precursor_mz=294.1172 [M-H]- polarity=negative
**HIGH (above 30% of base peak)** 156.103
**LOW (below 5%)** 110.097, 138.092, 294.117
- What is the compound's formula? C15H21NO3S
- Assign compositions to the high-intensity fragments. 156.103 C8H14NO2-, 138.092 C8H12NO-, 110.097 C7H12N-
- Please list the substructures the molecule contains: carboxylic acid, amide, piperidine, thiophene
- Structure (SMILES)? Cc1ccc(CC(=O)N2CCCCC2CCC(=O)O)s1
- MS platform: Bruker timsTOF Pro 2
- Energy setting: 20/40/60 eV combined
- Collision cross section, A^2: 181.9
